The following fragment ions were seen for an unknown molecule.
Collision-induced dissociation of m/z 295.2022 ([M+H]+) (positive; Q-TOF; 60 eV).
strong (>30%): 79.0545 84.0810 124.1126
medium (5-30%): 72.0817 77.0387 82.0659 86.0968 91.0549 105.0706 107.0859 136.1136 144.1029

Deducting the [M+H]+ adduct from the precursor gives 295.2022 - 1.0073 = 294.1949 Da.
Mass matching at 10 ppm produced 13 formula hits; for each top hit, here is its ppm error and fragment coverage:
C9H26N8OS -0.4 ppm, 55%
C16H26N2O3 +2.0 ppm, 100%
C14H23FN6 -6.5 ppm, 96%
C9H23FN8O2 +7.2 ppm, 58%
Peak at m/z 144.1029: consistent with C7H14NO2+ from C16H26N2O3, impossible for C14H23FN6.
In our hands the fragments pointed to C16H26N2O3: +2.0 ppm, RDBE 5.
Subformula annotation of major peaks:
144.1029 C7H14NO2+, loss of C9H13NO
124.1126 C8H14N+, loss of C8H13NO3
107.0859 C8H11+, loss of C8H16N2O3
91.0549 C7H7+, loss of C9H20N2O3
86.0968 C5H12N+, loss of C11H15NO3
84.0810 C5H10N+, loss of C11H17NO3
79.0545 C6H7+, loss of C10H20N2O3
77.0387 C6H5+, loss of C10H22N2O3
72.0817 C4H10N+, loss of C12H17NO3; valine immonium
Explained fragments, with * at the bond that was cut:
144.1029 *C(NC(=O)COC)C(C)C
124.1126 *N1CC2C3CCC(C3)C21
107.0859 *CC1C2CCC(C2)C1*
91.0549 *C1C2CCC(C2)C1*
Which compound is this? N-[(2S)-1-{3-azatricyclo[4.2.1.0,2,5]nonan-3-yl}-3-methyl-1-oxobutan-2-yl]-2-methoxyacetamide, C16H26N2O3, SMILES O=C(C(NC(=O)COC)C(C)C)N1CC2C3CCC(C3)C21.
